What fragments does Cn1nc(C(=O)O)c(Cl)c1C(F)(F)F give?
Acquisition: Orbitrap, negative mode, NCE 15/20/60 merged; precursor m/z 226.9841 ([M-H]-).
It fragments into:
50.0032 5
52.0188 3
68.9952 35
72.9719 3
87.9955 4
92.9951 3
100.0000 2
182.9938 100
226.9839 13
